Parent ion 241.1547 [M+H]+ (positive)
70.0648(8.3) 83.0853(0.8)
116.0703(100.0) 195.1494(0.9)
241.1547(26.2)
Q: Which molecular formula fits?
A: C12H20N2O3
Q: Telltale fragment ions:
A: 70.0648 = pyrrolinium (proline/pyrrolidine immonium)
Q: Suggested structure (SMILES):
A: O=C(O)C1CCCN1C(=O)NC1CCCCC1
Q: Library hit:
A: 1-(cyclohexylcarbamoyl)pyrrolidine-2-carboxylic Acid
Q: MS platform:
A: Orbitrap ID-X
Q: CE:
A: NCE 15
